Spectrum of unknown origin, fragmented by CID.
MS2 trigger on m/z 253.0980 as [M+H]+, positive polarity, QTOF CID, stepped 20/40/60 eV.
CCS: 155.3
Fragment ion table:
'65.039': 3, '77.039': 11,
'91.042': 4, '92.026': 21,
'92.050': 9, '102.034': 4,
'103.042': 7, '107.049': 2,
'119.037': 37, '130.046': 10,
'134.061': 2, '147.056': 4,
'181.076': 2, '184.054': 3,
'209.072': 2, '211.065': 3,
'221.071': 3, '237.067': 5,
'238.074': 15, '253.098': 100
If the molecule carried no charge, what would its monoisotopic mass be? 252.0899
Ion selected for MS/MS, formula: C15H13N2O2+
Fragment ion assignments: 238.074 C14H10N2O2+, 237.067 C14H9N2O2+, 147.056 C8H7N2O+, 92.026 C6H4O+, 77.039 C6H5+
Any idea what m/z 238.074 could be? C14H10N2O2+
In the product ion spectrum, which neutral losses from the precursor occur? CH3 (a methyl radical) to 238.074
Any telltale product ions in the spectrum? 77.039 = phenyl
Formula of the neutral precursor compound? C15H12N2O2
Equivalents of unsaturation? 11
Present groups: methoxy; benzene ring; pyrimidine
Known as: 4-(2-methoxyphenoxy)quinazoline
Assigned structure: COc1ccccc1Oc1ncnc2ccccc12
